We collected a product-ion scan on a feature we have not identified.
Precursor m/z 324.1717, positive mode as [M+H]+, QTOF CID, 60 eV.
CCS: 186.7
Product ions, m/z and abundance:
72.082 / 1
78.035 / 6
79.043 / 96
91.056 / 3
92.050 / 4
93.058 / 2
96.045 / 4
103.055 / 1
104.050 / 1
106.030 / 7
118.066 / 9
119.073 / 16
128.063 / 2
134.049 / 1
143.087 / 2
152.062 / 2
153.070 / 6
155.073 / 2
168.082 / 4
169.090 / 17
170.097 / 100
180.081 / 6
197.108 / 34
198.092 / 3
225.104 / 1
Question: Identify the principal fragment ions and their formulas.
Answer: 197.108 C13H13N2+; 170.097 C12H12N+; 169.090 C12H11N+; 119.073 C8H9N+; 79.043 C5H5N+
Question: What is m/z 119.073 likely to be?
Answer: C8H9N+
Question: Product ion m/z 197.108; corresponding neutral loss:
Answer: C6H9NO2
Question: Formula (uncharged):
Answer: C19H21N3O2
Question: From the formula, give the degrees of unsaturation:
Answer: 11
Question: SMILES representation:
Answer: c1cnccc1C(=O)NC(Cc1ccccc1)C(=O)N1CCCC1
